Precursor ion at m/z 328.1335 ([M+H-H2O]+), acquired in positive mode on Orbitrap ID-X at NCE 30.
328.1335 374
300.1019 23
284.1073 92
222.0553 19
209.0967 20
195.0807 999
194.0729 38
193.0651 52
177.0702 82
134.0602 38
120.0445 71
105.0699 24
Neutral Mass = 345.1365
Formula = C22H19NO3
Fragments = 284.1073 C20H14NO+; 193.0651 C14H9O+; 134.0602 C8H8NO+; 120.0445 C7H6NO+
Smiles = CCOc1ccccc1NC(=O)c1ccccc1C(=O)c1ccccc1
